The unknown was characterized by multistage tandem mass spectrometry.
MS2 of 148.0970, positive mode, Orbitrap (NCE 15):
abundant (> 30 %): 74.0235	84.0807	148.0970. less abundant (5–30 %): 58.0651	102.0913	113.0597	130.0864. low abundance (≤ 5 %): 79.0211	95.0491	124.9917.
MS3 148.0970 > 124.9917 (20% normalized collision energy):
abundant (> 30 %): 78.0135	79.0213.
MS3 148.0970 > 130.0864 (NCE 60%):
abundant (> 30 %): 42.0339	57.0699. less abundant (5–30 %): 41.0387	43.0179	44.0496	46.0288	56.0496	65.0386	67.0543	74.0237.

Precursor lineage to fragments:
C6H14NO3+ -(H2O)-> C6H12NO2+
Which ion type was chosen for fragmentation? [M+H]+
What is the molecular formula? C6H13NO3
Classification: Carboxylic acids and derivatives / Amino acids, peptides, and analogues
Putative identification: Hydroxyisoleucine
Candidate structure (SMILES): CC(O)C(C)C(N)C(=O)O
